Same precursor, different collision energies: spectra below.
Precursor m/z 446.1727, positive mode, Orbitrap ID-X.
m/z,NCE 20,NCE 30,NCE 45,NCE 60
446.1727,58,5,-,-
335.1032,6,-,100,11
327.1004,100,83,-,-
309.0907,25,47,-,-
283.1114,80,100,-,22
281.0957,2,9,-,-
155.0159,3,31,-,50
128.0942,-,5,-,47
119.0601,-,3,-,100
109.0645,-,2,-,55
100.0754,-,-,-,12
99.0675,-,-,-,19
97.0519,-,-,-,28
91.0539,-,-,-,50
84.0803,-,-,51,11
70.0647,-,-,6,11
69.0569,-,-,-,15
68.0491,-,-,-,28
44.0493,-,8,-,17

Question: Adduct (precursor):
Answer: [M+H]+
Question: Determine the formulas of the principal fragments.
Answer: 309.0907 C14H17N2O4S+, 155.0159 C7H7O2S+, 128.0942 C6H12N2O+, 119.0601 C7H7N2+, 109.0645 C7H9O+, 100.0754 C5H10NO+, 99.0675 C5H9NO+, 97.0519 C5H7NO+
Question: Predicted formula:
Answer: C22H27N3O5S
Question: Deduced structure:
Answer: CCOc1ccccc1NC(=O)N1CC2CN(S(=O)(=O)c3ccc(C)cc3)CC(C1)O2
